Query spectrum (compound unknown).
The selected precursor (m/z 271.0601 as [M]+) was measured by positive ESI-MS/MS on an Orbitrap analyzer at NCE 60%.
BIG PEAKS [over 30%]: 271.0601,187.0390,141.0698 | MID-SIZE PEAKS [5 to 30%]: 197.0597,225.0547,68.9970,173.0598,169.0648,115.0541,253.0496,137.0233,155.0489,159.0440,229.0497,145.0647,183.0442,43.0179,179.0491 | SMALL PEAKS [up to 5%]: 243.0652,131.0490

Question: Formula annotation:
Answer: C15H11O5+
Question: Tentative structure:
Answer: Oc1cc(O)c2ccc(-c3ccc(O)c(O)c3)[o+]c2c1
Question: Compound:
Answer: Luteolinidin
